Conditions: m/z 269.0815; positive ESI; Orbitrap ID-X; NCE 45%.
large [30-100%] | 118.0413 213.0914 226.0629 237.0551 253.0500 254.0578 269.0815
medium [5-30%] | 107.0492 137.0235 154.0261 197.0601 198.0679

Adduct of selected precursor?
[M+H]+
State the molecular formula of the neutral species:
C16H12O4
Precursor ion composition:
C16H13O4+
Annotate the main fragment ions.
254.0578 C15H10O4+; 253.0500 C15H9O4+; 237.0551 C15H9O3+; 226.0629 C14H10O3+; 118.0413 C8H6O+
What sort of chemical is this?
Phenylpropanoids and polyketides > Isoflavonoids > O-methylated isoflavonoids
Record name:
formononetin
SMILES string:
COc1ccc(-c2coc3cc(O)ccc3c2=O)cc1
Top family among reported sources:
Fabaceae
